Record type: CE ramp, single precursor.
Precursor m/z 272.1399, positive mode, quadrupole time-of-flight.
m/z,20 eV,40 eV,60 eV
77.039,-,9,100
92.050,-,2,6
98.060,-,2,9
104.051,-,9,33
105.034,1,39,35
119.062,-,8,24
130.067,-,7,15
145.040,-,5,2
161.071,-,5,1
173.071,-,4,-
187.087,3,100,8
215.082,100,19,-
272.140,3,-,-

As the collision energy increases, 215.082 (C12H11N2O2+) gives way to 77.039 (C6H5+) as the dominant ion.
How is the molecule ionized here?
[M+H]+
Formula:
C15H17N3O2
Compound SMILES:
C1CCN1C(=O)CCCc1nnc(-c2ccccc2)o1
Name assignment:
1-(azetidin-1-yl)-4-(5-phenyl-1,3,4-oxadiazol-2-yl)butan-1-one
